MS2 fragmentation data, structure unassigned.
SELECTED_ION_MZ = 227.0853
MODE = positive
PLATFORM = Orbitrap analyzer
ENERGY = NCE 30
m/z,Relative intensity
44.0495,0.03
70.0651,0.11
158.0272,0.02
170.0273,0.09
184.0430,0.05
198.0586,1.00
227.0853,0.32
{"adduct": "[M+H]+", "formula": "C10H14N2O2S", "groups": "carboxylic acid, secondary amine, piperidine, thiazole", "smiles": "Cc1nc(C2CCCNC2)sc1C(=O)O"}
